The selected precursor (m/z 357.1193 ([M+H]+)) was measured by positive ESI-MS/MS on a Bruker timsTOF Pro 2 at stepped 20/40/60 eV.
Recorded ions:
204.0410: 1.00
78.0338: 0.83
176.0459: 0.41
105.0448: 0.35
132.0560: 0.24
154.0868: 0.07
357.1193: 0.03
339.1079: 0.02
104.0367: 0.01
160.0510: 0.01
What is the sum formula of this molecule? C17H16N4O5. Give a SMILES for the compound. COc1cc(NC(=O)Cn2c(-c3ccccn3)noc2=O)cc(OC)c1.
